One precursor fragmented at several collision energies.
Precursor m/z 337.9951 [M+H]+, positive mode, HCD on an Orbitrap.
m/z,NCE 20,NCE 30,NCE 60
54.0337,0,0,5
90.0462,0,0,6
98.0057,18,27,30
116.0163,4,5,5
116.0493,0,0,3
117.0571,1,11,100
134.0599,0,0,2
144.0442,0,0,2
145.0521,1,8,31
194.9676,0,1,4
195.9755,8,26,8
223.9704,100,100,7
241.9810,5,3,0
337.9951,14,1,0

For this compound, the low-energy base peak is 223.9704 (C9H7BrNO+) and the high-energy base peak is 117.0571 (C8H7N+).
Fragments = 223.9704 C9H7BrNO+, 195.9755 C8H7BrN+, 145.0521 C9H7NO+, 117.0571 C8H7N+, 98.0057 C4H4NS+
Formula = C13H12BrN3OS
Smiles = O=C(NCc1nccs1)c1cc(Br)cnc1C1CC1
